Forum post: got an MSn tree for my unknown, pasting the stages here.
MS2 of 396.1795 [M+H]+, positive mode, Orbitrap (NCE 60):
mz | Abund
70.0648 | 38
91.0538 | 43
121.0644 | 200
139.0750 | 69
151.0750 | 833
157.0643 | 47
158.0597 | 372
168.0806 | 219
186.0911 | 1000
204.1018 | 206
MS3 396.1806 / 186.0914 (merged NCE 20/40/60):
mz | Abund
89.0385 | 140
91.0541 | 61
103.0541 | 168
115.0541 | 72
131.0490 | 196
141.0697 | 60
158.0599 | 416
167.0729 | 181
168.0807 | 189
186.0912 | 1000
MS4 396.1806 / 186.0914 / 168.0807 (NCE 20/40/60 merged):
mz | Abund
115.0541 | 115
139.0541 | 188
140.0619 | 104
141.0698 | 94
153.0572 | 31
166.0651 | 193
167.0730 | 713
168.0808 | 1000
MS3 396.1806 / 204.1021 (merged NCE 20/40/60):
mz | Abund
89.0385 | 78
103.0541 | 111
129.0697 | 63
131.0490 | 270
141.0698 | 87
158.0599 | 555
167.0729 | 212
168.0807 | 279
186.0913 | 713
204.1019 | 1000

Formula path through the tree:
C23H26NO5+, minus C11H14O4 gives C12H12NO+, minus H2O gives C12H10N+
C23H26NO5+, minus C11H12O3 gives C12H14NO2+
- Molecular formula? C23H25NO5
- Candidate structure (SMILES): O1C(=O)c2ccccc2C12CCCN(C(=O)CCc1ccc(OC)cc1OC)C2
